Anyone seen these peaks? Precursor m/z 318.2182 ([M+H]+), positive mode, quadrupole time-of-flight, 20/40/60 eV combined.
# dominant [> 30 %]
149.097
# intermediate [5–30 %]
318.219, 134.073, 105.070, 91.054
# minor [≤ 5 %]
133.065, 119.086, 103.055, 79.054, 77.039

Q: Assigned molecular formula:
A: C18H27N3O2
Q: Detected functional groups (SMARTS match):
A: methoxy, tertiary amine, urea, benzene ring, piperidine
Q: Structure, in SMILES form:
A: COc1c(C)cc(CN2CCCC(N3CCNC3=O)C2)cc1C
